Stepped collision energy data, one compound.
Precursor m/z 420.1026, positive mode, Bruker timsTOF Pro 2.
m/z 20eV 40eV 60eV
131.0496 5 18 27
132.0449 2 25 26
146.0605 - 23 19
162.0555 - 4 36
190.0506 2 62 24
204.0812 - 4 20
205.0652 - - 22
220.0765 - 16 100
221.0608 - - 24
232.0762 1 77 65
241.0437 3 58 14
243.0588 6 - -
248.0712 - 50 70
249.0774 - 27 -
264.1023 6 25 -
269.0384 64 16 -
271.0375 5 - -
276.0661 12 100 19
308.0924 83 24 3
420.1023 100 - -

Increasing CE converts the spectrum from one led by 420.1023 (C22H18N3O4S+) to one led by 220.0765 (C15H10NO+).
In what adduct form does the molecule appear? [M+H]+
Top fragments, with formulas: 308.0924 C18H14NO4+, 276.0661 C17H10NO3+, 264.1023 C17H14NO2+, 248.0712 C16H10NO2+, 241.0437 C13H9N2OS+, 232.0762 C16H10NO+, 221.0608 C15H9O2+, 220.0765 C15H10NO+
Formula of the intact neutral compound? C22H17N3O4S
What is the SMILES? COC(=O)c1cccc(NC(=O)c2oc3ccccc3c2CSc2ncccn2)c1
